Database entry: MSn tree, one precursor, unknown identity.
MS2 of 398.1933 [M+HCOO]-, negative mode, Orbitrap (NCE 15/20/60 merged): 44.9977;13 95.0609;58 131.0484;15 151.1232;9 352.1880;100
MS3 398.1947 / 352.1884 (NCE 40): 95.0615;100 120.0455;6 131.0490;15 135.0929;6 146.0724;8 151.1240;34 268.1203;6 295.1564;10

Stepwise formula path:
C19H24N7O3-, minus CH2O2 gives C18H22N7O-
What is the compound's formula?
C18H23N7O
Inferred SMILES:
CCc1c(C(=O)Nc2cccc(-c3nnnn3C)c2)cnn1C(C)(C)C
